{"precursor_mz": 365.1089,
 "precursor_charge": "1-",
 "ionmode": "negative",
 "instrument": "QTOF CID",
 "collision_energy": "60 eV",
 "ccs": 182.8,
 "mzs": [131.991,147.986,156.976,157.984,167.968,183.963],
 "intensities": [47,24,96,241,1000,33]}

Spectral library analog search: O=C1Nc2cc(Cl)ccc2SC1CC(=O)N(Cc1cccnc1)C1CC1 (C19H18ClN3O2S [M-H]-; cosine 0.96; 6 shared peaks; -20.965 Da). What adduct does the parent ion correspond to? [M-H]-. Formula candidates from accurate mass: C16H16F6N2O (-1.4 ppm), C11H22F3N2O6P (-1.6 ppm), C18H23ClN2O2S (-1.9 ppm), C12H18F3N6O2P (-5.2 ppm), C10H19ClF4N6O2 (-8.8 ppm); 120 CHNOPSFCl formulas within 10 ppm. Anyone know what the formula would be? C18H23ClN2O2S. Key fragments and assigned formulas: 183.963 C7H3ClNOS-; 167.968 C7H3ClNS-; 157.984 C6H5ClNS-; 156.976 C9HOS-; 131.991 C7H2NS-. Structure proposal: CC1CC1CN(C(=O)CC1Sc2ccc(Cl)cc2NC1=O)C(C)C.
